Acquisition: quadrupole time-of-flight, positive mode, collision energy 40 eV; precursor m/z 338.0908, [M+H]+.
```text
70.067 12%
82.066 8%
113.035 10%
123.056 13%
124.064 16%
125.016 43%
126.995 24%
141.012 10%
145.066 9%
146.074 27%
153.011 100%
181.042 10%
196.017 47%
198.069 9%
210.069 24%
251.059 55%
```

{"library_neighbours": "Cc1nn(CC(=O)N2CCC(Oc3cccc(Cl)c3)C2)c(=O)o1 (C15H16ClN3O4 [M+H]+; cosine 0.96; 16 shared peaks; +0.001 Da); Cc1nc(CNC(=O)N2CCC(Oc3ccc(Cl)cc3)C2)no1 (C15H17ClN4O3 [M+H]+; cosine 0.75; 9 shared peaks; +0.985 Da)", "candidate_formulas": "C9H19F3N3O3PS (-0.5 ppm), C15H16ClN3O4 (+1.7 ppm), C9H17ClN7O3P (+4.8 ppm); 84 CHNOPSFCl formulas within 10 ppm", "formula": "C15H16ClN3O4", "fragments": "210.069 C11H13ClNO+; 196.017 C9H7ClNO2+; 153.011 C8H6ClO+; 126.995 C6H4ClO+; 125.016 C7H6Cl+", "diagnostic_ions": "125.016 = chlorobenzyl; 70.067 = pyrrolinium (proline/pyrrolidine immonium)", "smiles": "c1(C)nn(CC(=O)N2CCC(Oc3ccc(Cl)cc3)C2)c(=O)o1"}
